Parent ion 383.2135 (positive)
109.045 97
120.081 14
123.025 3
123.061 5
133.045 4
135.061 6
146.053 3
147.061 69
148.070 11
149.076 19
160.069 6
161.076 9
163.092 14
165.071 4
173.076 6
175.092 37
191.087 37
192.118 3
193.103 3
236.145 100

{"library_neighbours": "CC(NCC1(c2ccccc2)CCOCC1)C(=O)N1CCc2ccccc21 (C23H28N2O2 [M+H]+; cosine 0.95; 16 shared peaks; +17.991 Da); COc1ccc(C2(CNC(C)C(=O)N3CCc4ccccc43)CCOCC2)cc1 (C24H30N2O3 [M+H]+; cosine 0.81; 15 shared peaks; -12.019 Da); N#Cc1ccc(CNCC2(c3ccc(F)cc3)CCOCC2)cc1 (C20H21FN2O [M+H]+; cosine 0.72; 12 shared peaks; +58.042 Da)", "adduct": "[M+H]+", "neutral_mass": "382.2057", "formula": "C23H27FN2O2", "precursor_ion": "C23H28FN2O2+", "fragments": "236.145 C14H19FNO+, 191.087 C12H12FO+, 175.092 C12H12F+, 147.061 C10H8F+, 109.045 C7H6F+", "diagnostic_ions": "109.045 = fluorobenzyl", "groups": "amide; secondary amine; benzene ring; aryl fluoride", "smiles": "C1CC(CNC(C)C(=O)N2CCc3ccccc32)(c2ccc(F)cc2)CCO1", "instrument": "Bruker timsTOF Pro 2", "collision_energy": "40 eV", "ccs": "197.5"}
